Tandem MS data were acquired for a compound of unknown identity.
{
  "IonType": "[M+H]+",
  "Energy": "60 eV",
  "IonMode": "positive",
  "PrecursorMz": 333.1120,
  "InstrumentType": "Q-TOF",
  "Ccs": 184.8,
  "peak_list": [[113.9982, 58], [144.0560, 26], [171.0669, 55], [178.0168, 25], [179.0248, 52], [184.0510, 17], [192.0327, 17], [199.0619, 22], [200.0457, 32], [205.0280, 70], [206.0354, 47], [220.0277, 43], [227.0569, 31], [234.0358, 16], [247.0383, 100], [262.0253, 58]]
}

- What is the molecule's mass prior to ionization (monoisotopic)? 332.1040
- Deduce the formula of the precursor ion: C16H18ClN4O2+
- Which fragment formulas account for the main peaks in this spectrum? 262.0253 C11H7ClN4O2+; 247.0383 C11H8ClN4O+; 206.0354 C12H4N3O+; 179.0248 C11H3N2O+; 113.9982 C4H3ClN2+
- Label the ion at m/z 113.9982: C4H3ClN2+
- Which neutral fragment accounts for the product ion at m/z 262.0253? C5H11
- Top-ranked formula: C16H17ClN4O2
- Calc. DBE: 10
- What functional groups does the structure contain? lactam; aniline nitrogen; benzene ring; pyrimidine; aryl chloride
- SMILES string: CN1C(=O)C(C)(C)COc2ccc(Nc3ncncc3Cl)cc21
- Compound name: 7-[(5-chloropyrimidin-4-yl)amino]-3,3,5-trimethyl-2,3,4,5-tetrahydro-1,5-benzoxazepin-4-one
